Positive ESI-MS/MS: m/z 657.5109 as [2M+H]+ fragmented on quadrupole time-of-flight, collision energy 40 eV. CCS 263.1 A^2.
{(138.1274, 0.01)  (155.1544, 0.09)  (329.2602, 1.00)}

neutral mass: 328.2515
formula: C21H32N2O
smiles: CC(C)Cc1ccc(CC(=O)N2CCC(C3CCNC3)CC2)cc1
